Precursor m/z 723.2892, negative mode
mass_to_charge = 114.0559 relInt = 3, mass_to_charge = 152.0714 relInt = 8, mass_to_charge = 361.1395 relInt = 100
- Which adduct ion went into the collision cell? [2M-H]-
- Empirical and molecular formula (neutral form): C18H22N2O6
- Key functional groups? carboxylic acid, amide, lactam, methoxy, benzene ring, pyrrolidine
- So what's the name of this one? 1-[1-(3,4-dimethoxyphenyl)-5-oxopyrrolidine-3-carbonyl]pyrrolidine-3-carboxylic acid
- SMILES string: COc1ccc(N2CC(C(=O)N3CCC(C(=O)O)C3)CC2=O)cc1OC
- Which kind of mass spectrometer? Bruker timsTOF Pro 2
- CE: 40 eV
- Collision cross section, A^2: 256.6
